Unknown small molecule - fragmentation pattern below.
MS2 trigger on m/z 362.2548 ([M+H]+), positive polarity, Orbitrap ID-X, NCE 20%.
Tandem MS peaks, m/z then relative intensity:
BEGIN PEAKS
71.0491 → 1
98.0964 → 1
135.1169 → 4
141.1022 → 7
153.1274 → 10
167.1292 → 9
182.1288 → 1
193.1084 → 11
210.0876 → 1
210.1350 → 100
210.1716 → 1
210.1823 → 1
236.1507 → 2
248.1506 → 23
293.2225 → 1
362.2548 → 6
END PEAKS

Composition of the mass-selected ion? C19H32N5O2+. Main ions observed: 248.1506 C12H18N5O+, 210.1350 C9H16N5O+, 193.1084 C9H13N4O+, 167.1292 C8H15N4+, 153.1274 C10H17O+. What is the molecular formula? C19H31N5O2. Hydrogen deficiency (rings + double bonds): 7. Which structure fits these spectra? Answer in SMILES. O=C(NC1CCOC2(CCCCC2)C1)N1CCCC(Cn2ccnn2)C1.
